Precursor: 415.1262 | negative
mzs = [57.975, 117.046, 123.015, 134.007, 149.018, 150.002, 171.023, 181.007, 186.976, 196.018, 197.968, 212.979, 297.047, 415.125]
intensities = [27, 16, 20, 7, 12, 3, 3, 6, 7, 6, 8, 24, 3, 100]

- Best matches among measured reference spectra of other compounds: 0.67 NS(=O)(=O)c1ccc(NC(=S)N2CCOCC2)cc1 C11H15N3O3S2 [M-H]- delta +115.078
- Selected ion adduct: [M-H]-
- What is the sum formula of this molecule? C20H24N4O2S2
- What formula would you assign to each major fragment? 212.979 C7H5N2O2S2-, 197.968 C7H4NO2S2-, 149.018 C7H5N2S-, 134.007 C7H4NS-, 123.015 C6H5NS-, 57.975 CNS-
- Can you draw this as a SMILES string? NS(=O)(=O)c1ccc(NC(=S)N2CCN(CC=Cc3ccccc3)CC2)cc1
- Instrument: Orbitrap ID-X, MSn scans merged into one pseudo-MS2
- Which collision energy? NCE 20/40/45/60 merged
